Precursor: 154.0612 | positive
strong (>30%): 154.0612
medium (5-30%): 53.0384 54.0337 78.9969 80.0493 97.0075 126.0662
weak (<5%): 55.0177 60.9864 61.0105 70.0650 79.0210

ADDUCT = [M+H-H2O]+
NEUTRAL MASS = 171.0644
FORMULA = C6H9N3O3
NAME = (2S)-2-amino-6-diazo-5-oxohexanoic acid
SMILES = [N-]=[N+]=CC(=O)CCC(N)C(=O)O
INSTRUMENT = Orbitrap ID-X, MSn scans merged into one pseudo-MS2
COLLISION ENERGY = merged NCE 20/40/45/60
